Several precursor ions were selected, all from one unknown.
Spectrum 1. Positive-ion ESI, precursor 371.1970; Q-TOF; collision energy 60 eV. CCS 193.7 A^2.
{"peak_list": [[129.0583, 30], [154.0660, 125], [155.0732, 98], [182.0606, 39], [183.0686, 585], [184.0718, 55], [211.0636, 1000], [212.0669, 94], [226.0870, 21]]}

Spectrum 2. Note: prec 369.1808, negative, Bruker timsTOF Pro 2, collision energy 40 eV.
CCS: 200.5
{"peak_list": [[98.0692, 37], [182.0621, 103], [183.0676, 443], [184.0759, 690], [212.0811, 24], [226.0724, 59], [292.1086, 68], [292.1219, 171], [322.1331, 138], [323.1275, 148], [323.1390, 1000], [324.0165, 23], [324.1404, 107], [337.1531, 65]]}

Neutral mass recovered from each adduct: 370.1897 from 371.1970 as [M+H]+; 370.1881 from 369.1808 as [M-H]-.
{"formula": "C21H26N2O4", "fragments": "from the [M+H]+ precursor, 211.0636 C13H9NO2+, 183.0686 C12H9NO+, 182.0606 C12H8NO+, 155.0732 C11H9N+, 154.0660 C11H8N+", "smiles": "c1ccc(Nc2ccccc2C(=O)NCC2(OC)CCOCC2)c(OC)c1", "name": "N-[(4-methoxyoxan-4-yl)methyl]-2-[(2-methoxyphenyl)amino]benzamide"}
